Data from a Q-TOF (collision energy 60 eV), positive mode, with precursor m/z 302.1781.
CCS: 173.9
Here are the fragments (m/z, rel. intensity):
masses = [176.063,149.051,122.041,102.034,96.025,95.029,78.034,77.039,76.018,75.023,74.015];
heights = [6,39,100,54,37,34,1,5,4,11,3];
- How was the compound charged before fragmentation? [M+H]+
- MolecularFormula: C16H20FN5
- Structure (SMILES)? Fc1cc(CN2CCC3CCC(C2)N3)ccc1-n1cncn1
